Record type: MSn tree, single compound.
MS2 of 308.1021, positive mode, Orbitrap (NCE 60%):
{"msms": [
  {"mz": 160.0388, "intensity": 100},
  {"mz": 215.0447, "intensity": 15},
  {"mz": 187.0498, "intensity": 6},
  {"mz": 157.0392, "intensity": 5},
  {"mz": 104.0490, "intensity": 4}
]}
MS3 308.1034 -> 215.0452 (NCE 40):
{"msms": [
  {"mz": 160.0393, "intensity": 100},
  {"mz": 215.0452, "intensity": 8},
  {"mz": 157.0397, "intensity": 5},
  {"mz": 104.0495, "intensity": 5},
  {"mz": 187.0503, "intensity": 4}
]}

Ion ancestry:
C17H14N3O3+ -(C6H7N)-> C11H7N2O3+
Adduct	[M+H]+
Formula	C17H13N3O3
Class	Benzenoids > Benzene and substituted derivatives > Anilides
Smiles	Nc1nc2cc3c(cc2cc1C(=O)Nc1ccccc1)OCO3
